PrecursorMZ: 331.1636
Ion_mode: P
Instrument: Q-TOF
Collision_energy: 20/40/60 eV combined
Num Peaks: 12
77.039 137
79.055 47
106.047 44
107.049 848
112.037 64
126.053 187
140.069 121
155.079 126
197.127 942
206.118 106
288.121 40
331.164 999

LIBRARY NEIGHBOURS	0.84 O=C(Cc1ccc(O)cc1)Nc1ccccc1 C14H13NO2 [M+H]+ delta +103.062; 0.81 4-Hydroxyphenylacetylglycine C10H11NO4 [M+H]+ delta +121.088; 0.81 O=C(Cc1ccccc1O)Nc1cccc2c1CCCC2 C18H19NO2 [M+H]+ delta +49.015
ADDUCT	[M+H]+
FORMULA	C16H21F3N2O2
FRAGMENTS	197.127 C8H16F3N2+, 155.079 C5H10F3N2+, 126.053 C4H7F3N+, 107.049 C7H7O+, 77.039 C6H5+
DIAGNOSTIC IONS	77.039 = phenyl
RDBE	6
GROUPS	amide, phenol, tertiary amine, benzene ring, trifluoromethyl
SMILES	CC1CN(CC(F)(F)F)CCN(C(=O)Cc2cccc(O)c2)C1
